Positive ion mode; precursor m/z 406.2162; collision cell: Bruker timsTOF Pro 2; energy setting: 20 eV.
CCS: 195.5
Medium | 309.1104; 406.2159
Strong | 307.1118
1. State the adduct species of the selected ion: [M+H]+
2. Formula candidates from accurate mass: C19H25F2N7O (+0.1 ppm), C21H31N3O3S (+0.8 ppm), C16H34F3N3OS2 (-1.5 ppm), C24H27F4N (+2.4 ppm), C17H32F4NO3P (+8.2 ppm); 79 CHNOPSFCl formulas within 10 ppm
3. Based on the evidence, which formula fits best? C21H31N3O3S
4. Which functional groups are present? amide; sulfonamide; benzene ring; piperidine
5. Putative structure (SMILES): CC1CCN(S(=O)(=O)N2CCC(C(=O)N3CCc4ccccc4C3)CC2)CC1
